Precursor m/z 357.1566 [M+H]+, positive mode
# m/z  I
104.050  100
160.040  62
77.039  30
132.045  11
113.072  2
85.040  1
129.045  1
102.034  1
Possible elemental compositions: C14H27F2N2O2PS (-1.6 ppm), C18H20N4O4 (+2.4 ppm), C15H30ClO5P (-7.3 ppm); 68 CHNOPSFCl formulas within 10 ppm. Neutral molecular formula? C18H20N4O4. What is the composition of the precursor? C18H21N4O4+. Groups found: amide, benzene ring, pyrazole. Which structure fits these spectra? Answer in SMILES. CCn1cc(OC2COCC2NC(=O)c2ccc3nc(C)oc3c2)cn1. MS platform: Bruker timsTOF Pro 2. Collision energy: 60 eV. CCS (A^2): 187.3.
